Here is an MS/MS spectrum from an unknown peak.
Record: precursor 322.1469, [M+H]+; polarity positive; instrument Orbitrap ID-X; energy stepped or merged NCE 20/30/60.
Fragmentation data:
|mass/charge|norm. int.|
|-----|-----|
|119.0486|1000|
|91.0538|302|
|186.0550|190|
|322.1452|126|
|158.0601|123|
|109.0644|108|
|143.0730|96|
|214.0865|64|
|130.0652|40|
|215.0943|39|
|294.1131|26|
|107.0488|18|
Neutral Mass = 321.1399
Precursor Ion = C17H24NO3S+
Formula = C17H23NO3S
Groups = amide; benzene ring
Smiles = Cc1ccccc1C(=O)N1CC(S(=O)(=O)C2CCCCC2)C1
